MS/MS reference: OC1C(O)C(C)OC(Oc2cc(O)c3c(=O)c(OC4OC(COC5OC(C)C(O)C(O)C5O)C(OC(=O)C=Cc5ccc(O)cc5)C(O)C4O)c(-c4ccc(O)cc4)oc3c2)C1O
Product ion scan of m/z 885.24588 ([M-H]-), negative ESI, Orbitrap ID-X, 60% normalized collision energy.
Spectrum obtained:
strong (>30%): 145.02918 227.03436 255.02878 284.03140
medium (5-30%): 117.03428 256.03650 283.02389 285.03958
